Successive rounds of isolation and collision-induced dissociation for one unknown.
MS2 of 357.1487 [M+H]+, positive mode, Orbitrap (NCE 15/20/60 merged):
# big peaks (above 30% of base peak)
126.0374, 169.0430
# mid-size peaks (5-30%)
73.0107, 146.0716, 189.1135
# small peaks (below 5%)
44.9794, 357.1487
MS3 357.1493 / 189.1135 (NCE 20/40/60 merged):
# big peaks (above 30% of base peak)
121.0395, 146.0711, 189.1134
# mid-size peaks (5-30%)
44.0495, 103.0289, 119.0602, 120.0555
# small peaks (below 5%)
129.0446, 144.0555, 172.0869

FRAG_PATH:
C17H21N6OS+, minus C7H8N2OS gives C10H13N4+
{"formula": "C17H20N6OS", "smiles": "Cc1csc(C(C)NC(=O)N2CCN(c3ccc(C#N)cn3)CC2)n1"}
